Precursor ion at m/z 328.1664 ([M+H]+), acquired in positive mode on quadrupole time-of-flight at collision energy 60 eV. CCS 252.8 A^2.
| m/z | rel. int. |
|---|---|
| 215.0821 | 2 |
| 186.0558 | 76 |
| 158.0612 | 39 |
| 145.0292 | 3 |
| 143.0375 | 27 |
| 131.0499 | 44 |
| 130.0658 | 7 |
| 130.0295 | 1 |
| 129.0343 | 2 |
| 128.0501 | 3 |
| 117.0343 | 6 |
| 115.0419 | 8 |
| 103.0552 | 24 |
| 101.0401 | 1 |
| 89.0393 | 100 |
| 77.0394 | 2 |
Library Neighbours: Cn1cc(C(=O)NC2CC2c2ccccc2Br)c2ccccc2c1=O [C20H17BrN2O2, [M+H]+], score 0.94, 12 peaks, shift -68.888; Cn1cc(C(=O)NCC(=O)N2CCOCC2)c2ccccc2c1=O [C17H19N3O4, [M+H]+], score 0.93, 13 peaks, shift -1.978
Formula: C18H21N3O3
Precursor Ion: C18H22N3O3+
Fragments: 186.0558 C11H8NO2+, 158.0612 C10H8NO+, 143.0375 C9H5NO+, 130.0658 C9H8N+, 128.0501 C9H6N+, 115.0419 C8H5N+
Smiles: Cn1cc(C(=O)NCC(=O)NC2CCCC2)c2ccccc2c1=O
